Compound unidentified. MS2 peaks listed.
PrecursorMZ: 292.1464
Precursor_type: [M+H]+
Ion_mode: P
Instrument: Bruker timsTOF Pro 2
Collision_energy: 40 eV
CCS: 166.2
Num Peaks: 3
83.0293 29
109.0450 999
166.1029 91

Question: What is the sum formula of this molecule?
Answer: C15H18FN3O2
Question: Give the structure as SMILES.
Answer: c1(NC(=O)C(C)N(C)Cc2ccccc2F)cc(C)no1
